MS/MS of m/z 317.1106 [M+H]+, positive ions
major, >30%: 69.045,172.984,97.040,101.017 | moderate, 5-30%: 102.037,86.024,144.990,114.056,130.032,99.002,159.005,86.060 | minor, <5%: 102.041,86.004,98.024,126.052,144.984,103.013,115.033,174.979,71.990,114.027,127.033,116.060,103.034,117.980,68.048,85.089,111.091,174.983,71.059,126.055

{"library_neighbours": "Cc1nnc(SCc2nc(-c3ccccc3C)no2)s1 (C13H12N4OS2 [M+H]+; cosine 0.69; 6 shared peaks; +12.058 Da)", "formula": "C12H20N4O2S2", "smiles": "CCN(CC(=O)NC(C)C)C(=O)CSc1nnc(C)s1", "instrument": "Bruker timsTOF Pro 2", "collision_energy": "60 eV", "ccs": "171.1"}
